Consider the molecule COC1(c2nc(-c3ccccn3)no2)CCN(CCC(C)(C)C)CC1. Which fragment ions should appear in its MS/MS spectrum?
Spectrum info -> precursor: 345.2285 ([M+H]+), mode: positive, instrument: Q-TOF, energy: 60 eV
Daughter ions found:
**>30%** 78.0343, 110.0973, 114.1286, 142.1236
**5-30%** 81.0709, 82.0656, 85.0649, 145.0778, 155.0621, 166.1595, 172.0876, 200.0829
CCS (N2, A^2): 183.4
